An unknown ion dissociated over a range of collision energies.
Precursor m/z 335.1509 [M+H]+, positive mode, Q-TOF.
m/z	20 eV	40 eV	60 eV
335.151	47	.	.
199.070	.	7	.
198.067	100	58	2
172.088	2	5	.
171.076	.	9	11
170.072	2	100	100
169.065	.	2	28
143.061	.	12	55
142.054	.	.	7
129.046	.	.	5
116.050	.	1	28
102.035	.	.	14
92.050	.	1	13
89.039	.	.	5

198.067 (C11H8N3O+) dominates at low energy and 170.072 (C10H8N3+) at high energy.
Q: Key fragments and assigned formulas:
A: 198.067 C11H8N3O+; 170.072 C10H8N3+; 116.050 C8H6N+; 102.035 C7H4N+; 92.050 C6H6N+
Q: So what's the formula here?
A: C19H18N4O2
Q: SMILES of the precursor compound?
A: CCOc1cccc(NC(=O)c2cccc(Nc3cnccn3)c2)c1
